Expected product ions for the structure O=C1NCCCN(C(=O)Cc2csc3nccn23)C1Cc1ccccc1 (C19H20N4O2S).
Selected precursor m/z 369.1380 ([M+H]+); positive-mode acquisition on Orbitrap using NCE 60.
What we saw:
strong (>30%): 138.025 165.012
medium (5-30%): 105.070 134.096 137.017 194.039
weak (<5%): 96.044 179.082
